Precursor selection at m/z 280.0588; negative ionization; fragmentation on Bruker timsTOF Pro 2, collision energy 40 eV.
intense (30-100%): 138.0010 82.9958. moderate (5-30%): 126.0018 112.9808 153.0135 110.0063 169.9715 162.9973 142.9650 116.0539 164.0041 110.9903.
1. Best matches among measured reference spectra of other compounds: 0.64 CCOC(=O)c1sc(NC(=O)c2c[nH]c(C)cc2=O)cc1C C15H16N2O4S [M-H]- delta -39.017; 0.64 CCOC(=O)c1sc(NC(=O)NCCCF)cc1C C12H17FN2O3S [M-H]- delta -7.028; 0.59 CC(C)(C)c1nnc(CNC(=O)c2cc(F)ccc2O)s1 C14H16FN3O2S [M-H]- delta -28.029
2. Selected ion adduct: [M-H]-
3. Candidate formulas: C5H12F4N5O2P (-1.4 ppm), C12H15N3OS2 (+1.5 ppm), C9H11ClF3N5 (+2.0 ppm); 42 CHNOPSFCl formulas within 10 ppm
4. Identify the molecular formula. C12H15N3OS2
5. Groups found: amide; thiophene
6. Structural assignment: CC(C)(C)c1nnc(CNC(=O)c2ccsc2)s1
